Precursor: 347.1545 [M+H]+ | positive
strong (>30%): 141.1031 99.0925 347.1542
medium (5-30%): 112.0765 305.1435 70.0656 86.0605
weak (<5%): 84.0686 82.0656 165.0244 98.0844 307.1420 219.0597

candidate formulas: C17H22N4O2S (+2.5 ppm), C19H20F2N2O2 (-6.0 ppm), C10H25ClFN6O2P (+6.7 ppm), C15H21F3N4S (+9.6 ppm); 69 CHNOPSFCl formulas within 10 ppm
formula: C17H22N4O2S
fragments: 141.1031 C7H13N2O+, 112.0765 C6H10NO+, 99.0925 C5H11N2+
rdbe: 9
smiles: CC(=O)N1CCN(CC(=O)NCCc2nc3ccccc3s2)CC1
instrument: Bruker timsTOF Pro 2
collision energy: 20/40/60 eV combined
ccs: 183.8
